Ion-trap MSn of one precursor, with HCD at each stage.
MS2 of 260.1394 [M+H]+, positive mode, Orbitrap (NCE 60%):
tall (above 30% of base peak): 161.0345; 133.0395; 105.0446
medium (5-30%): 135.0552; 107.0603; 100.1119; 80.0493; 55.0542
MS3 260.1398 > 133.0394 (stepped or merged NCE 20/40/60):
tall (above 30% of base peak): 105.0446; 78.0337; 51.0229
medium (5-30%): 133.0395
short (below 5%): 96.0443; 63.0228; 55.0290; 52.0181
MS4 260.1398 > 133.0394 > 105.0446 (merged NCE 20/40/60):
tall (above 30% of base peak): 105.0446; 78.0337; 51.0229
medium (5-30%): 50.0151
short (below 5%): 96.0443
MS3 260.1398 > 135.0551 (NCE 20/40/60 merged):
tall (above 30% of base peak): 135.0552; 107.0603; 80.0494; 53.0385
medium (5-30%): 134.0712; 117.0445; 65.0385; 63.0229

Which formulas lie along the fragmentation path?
C14H18N3O2+ -(C7H13NO)-> C7H5N2O+ -(CO)-> C6H5N2+
C14H18N3O2+ -(C7H11NO)-> C7H7N2O+
Q: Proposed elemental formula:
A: C14H17N3O2
Q: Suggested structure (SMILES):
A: C1CCCCN(C(=O)c2ccnc3c2CC(=O)N3)C1
